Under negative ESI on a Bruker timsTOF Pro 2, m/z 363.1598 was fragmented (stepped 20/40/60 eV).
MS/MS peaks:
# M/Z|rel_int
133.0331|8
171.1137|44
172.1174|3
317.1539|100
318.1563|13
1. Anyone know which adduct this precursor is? [M+HCOO]-
2. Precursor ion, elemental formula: C15H27N2O6S-
3. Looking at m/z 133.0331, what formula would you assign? C5H9O2S-
4. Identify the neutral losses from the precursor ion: CH2O2 (formic acid from the adduct) to 317.1539
5. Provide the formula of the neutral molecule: C14H26N2O4S
6. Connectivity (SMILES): O=C(NCC1CCCCS1(=O)=O)N1CCCCC1CCO
7. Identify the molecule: N-[(1,1-dioxo-1lambda6-thian-2-yl)methyl]-2-(2-hydroxyethyl)piperidine-1-carboxamide
